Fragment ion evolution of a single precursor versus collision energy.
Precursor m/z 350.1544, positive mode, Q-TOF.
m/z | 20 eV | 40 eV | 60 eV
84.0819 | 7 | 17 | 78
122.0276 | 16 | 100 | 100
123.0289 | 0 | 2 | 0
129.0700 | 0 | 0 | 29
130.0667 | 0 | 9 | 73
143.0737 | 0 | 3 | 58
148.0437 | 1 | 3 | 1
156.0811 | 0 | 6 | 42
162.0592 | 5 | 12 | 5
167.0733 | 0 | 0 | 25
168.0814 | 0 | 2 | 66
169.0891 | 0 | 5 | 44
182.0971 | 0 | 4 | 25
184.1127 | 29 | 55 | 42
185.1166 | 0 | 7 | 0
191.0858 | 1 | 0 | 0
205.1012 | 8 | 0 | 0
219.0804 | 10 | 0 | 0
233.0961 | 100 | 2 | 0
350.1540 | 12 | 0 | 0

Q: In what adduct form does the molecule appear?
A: [M+H]+
Q: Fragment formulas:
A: 184.1127 C13H14N+; 182.0971 C13H12N+; 168.0814 C12H10N+; 156.0811 C11H10N+; 143.0737 C10H9N+; 130.0667 C9H8N+; 129.0700 C10H9+; 122.0276 C3H8NO2S+
Q: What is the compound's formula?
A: C17H23N3O3S
Q: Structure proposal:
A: N1(C(=O)CN(C)S(C)(=O)=O)CCCCC1c1cc2ccccc2[nH]1
